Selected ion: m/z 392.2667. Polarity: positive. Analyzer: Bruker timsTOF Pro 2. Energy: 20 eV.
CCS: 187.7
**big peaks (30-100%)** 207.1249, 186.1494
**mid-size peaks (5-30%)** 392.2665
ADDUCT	[M+H]+
FORMULA	C20H33N5O3
SMILES	O=C(NCCc1nnc2n1CCCCC2)N1CCC(OCC2CCCO2)CC1
